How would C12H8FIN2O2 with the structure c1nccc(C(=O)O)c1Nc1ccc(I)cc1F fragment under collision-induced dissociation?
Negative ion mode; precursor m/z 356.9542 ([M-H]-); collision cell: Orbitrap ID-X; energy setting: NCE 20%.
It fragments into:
m/e, intensity, label
126.904, 100, I-
292.957, 16, C11H6IN2-
312.963, 56, C11H7FIN2-
356.953, 10, C12H7FIN2O2-
